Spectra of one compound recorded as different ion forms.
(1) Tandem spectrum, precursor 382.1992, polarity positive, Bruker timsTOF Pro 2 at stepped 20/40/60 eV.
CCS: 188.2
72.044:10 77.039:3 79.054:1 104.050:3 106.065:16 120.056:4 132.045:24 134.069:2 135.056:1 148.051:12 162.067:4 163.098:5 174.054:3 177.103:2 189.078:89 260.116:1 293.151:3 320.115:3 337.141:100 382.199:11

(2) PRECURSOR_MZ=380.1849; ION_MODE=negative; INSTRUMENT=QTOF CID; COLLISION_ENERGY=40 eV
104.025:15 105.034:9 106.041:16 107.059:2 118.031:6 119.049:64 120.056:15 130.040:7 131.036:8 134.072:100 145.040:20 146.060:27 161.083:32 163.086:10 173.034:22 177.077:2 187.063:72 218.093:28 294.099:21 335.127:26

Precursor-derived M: 381.1919 from 382.1992 as [M+H]+, 381.1922 from 380.1849 as [M-H]-.
{"formula": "C19H23N7O2", "fragments": "from the [M+H]+ precursor, 337.141 C17H17N6O2+; 189.078 C9H9N4O+; 132.045 C8H6NO+; 106.065 C7H8N+; 72.044 C3H6NO+", "smiles": "CN(C)C(=O)Nc1cccc(CNC(=O)c2cn(C)nc2-c2cnn(C)c2)c1"}
